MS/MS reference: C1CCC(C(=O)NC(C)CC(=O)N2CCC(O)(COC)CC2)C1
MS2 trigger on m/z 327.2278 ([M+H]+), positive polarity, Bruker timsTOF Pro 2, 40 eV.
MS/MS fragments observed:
s (above 30% of base peak) at m/z 69.0700 [C5H9+] 86.0602 [C4H8NO+] 96.0811 [C6H10N+] 128.1073 [C7H14NO+].
m (5-30%) at m/z 97.0650 [C6H9O+] 114.0918 [C6H12NO+] 140.1073 [C8H14NO+] 146.1180 [C7H16NO2+].
Collision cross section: 187.0
